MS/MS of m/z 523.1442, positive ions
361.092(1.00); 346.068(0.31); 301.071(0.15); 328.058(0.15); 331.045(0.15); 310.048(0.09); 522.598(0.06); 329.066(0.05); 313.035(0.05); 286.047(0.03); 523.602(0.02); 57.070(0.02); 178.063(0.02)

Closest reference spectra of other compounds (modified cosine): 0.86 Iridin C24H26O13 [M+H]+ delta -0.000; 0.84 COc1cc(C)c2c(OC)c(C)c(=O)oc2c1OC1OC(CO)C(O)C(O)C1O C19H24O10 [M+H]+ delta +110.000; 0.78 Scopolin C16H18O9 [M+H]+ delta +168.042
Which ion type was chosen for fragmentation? [M+H]+
Formulas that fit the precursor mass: C24H26O13 (-0.8 ppm), C19H23N8O8P (-1.4 ppm), C32H21F3N2S (-1.6 ppm); 288 CHNOPSFCl formulas within 5 ppm
Give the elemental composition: C24H26O13
Observed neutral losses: C6H10O5 (an anhydrohexose) to 361.092
What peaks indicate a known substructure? 57.070 = butyl cation
Report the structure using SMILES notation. COc1cc(OC)c(-c2coc3cc(OC4OC(CO)C(O)C(O)C4O)c(OC)c(O)c3c2=O)cc1O
Instrument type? Orbitrap ID-X
Energy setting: 45% (normalized)
